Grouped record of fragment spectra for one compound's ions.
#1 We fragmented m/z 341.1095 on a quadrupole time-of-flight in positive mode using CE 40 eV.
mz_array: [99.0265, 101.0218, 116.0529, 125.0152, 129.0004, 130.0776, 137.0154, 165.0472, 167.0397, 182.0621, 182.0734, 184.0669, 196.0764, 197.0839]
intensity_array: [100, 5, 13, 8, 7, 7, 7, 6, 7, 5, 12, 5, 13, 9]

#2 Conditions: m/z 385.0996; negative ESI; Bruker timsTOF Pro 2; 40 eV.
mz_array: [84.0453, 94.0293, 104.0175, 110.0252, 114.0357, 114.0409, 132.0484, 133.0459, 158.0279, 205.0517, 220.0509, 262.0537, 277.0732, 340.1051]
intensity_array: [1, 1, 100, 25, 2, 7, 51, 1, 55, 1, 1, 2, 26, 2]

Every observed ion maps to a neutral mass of 340.1022 from 341.1095 as [M+H]+, 340.1014 from 385.0996 as [M+HCOO]-.
1. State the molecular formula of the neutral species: C16H21ClN2O2S
2. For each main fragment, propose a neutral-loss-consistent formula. from the [M+HCOO]- precursor, 277.0732 C14H14ClN2O2-, 158.0279 C6H8NO2S-, 132.0484 C5H10NOS-, 110.0252 C5H4NO2-, 104.0175 C3H6NOS-
3. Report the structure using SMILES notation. O=C(NCC1(O)CCSC1)NCC1(c2ccc(Cl)cc2)CC1
